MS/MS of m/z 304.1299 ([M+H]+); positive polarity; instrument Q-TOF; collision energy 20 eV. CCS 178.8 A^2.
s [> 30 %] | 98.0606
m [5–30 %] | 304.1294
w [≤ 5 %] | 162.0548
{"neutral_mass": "303.1219", "candidate_formulas": "C15H17N3O4 (+2.4 ppm), C7H22ClN7O2S (-5.9 ppm), C15H18ClN5 (-8.1 ppm), C14H20F2NO2P (+8.7 ppm), C8H22FN5O2S2 (+9.0 ppm); 36 CHNOPSFCl formulas within 10 ppm", "formula": "C15H17N3O4", "fragments": "98.0606 C5H8NO+", "smiles": "COc1cc(C#N)ccc1OCC(=O)NC1CC(=O)N(C)C1", "name": "2-(4-cyano-2-methoxyphenoxy)-N-(1-methyl-5-oxopyrrolidin-3-yl)acetamide"}
